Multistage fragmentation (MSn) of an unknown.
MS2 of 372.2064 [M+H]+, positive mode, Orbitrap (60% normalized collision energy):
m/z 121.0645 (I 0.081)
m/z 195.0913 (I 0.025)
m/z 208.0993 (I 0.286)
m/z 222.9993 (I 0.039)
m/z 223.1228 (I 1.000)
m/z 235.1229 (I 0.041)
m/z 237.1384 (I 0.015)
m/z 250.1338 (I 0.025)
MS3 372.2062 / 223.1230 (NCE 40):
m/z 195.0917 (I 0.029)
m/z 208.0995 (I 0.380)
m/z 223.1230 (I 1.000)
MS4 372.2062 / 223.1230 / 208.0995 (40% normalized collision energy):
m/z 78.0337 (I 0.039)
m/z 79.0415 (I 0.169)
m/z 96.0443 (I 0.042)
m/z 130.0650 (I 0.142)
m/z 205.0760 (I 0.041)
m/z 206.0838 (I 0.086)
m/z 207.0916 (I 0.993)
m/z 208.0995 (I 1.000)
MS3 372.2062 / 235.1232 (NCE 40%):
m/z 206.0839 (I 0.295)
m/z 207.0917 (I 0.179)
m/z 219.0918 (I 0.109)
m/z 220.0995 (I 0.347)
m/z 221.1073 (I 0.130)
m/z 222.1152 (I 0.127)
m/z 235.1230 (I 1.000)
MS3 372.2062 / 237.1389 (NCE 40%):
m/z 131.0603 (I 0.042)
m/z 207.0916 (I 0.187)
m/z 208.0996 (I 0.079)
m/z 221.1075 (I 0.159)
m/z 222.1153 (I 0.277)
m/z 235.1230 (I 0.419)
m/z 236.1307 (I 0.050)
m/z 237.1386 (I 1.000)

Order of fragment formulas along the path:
C24H26N3O+, minus C9H11NO gives C15H15N2+, minus CH3 gives C14H12N2+
C24H26N3O+, minus C8H11NO gives C16H15N2+
C24H26N3O+, minus C8H9NO gives C16H17N2+
Formula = C24H25N3O
Smiles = CCc1ccc(-c2nc3ccccn3c2CNCc2ccc(OC)cc2)cc1
Name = {[2-(4-ETHYLPHENYL)IMIDAZO[1,2-A]PYRIDIN-3-YL]METHYL}[(4-METHOXYPHENYL)METHYL]AMINE
